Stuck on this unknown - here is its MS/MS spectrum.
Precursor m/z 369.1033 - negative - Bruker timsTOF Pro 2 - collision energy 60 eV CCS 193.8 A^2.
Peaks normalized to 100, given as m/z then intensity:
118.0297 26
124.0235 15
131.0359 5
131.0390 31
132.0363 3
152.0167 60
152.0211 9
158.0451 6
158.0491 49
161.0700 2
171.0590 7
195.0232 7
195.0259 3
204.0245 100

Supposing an [M-H]- ion, M works out to 369.1033 + 1.0073 = 370.1106 Da.
formula_candidates=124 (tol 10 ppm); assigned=C18H18N4O3S; error=+1.7 ppm; rdbe=12
Proposed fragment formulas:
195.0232 C8H7N2O2S-, loss of C10H10N2O
171.0590 C7H11N2OS-, loss of C11H6N2O2
158.0491 C9H6N2O-, loss of C9H11N2O2S
152.0167 C7H6NOS-, loss of C11H11N3O2
124.0235 C6H6NS-, loss of C12H11N3O3
Interpreted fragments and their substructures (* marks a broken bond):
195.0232 *C(=O)Nc1sc(C)c(C)c1C(N)=O
171.0590 *Nc1sc(C)c(C)c1C(N)=O
158.0491 *Oc1cn(-c2ccccc2)nc1*
152.0167 *c1sc(C)c(C)c1C(N)=O
Name: N-(3-carbamoyl-4,5-dimethylthiophen-2-yl)-4-methoxy-1-phenyl-1H-pyrazole-3-carboxamide; Formula: C18H18N4O3S; SMILES: COc1cn(-c2ccccc2)nc1C(=O)Nc1sc(C)c(C)c1C(N)=O
